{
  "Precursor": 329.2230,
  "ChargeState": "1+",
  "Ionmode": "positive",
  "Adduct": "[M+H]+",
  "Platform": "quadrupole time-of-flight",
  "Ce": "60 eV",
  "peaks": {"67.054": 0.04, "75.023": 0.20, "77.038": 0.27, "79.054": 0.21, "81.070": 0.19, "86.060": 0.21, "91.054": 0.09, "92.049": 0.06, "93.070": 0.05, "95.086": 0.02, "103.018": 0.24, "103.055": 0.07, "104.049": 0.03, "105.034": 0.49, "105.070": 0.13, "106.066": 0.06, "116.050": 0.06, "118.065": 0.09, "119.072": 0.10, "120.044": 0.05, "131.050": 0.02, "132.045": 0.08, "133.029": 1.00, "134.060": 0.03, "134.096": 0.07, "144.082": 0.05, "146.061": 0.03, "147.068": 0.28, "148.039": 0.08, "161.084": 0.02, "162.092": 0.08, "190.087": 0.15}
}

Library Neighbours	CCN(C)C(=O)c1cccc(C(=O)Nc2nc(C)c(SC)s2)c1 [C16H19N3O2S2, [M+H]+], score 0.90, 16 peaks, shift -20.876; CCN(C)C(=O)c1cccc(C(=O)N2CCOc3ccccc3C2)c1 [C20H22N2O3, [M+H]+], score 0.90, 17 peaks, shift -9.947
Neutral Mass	328.2151
Formula	C20H28N2O2
Groups	amide; benzene ring; pyrrolidine
Smiles	CCN(C)C(=O)c1cccc(C(=O)N2CCCC2C2CCCC2)c1
